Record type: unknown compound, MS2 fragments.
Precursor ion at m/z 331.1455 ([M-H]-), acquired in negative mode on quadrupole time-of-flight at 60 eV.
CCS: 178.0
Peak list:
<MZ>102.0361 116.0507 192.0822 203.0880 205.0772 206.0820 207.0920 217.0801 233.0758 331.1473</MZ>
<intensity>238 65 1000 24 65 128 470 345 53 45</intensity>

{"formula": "C21H20N2O2", "smiles": "C(=O)(Nc1c(-c2ccccc2)[nH]c2ccccc12)C1CC2CCC1O2"}
